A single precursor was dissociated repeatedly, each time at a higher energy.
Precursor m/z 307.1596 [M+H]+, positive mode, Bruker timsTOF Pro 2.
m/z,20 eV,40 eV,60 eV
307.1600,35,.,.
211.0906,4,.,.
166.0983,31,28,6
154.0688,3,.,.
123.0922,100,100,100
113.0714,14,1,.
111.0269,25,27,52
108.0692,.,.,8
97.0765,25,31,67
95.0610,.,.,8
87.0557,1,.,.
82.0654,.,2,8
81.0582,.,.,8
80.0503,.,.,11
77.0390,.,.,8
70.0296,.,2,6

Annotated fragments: 166.0983 C8H12N3O+, 123.0922 C7H11N2+, 113.0714 C5H9N2O+, 111.0269 C6H7S+, 97.0765 C5H9N2+, 80.0503 C5H6N+. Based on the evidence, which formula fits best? C15H22N4OS. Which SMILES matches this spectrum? c1cc(C)sc1CN(C)C(=O)NC(C)c1cnn(C)c1C.
